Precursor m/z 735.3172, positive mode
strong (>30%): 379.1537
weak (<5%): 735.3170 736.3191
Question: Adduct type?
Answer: [2M+Na]+
Question: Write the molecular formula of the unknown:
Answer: C22H20N4O
Question: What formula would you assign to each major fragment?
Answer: 379.1537 C22H20N4NaO+
Question: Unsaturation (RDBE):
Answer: 15
Question: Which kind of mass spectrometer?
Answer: Bruker timsTOF Pro 2
Question: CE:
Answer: 20/40/60 eV combined
Question: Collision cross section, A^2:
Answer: 262.3
